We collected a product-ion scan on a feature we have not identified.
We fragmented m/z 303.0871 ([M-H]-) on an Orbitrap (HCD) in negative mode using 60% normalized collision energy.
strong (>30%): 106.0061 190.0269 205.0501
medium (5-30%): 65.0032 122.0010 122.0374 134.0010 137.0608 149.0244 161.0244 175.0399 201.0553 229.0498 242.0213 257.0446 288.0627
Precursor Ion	C16H15O6-
Fragments	257.0446 C14H9O5-; 205.0501 C11H9O4-; 190.0269 C10H6O4-; 149.0244 C8H5O3-; 134.0010 C7H2O3-; 122.0010 C6H2O3-; 106.0061 C6H2O2-; 65.0032 C4HO-
Formula	C16H16O6
Smiles	COC1=CC(=O)CC(C)C12Oc1cc(OC)cc(O)c1C2=O
Name	4-Hydroxy-2',6-dimethoxy-6'-methyl-3H,4'H-spiro[1-benzofuran-2,1'-cyclohex[2]ene]-3,4'-dione
